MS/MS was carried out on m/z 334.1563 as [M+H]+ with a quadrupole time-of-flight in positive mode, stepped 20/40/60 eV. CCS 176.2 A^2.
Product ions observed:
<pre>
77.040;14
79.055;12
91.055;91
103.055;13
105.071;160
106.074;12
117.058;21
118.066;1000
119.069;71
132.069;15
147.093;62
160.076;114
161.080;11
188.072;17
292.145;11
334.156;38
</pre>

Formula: C20H19N3O2
Smiles: CC(=O)N1c2ccccc2CC1c1nc(Cc2ccccc2C)no1
Name: 1-[(2S)-2-{3-[(2-methylphenyl)methyl]-1,2,4-oxadiazol-5-yl}-2,3-dihydro-1H-indol-1-yl]ethan-1-one
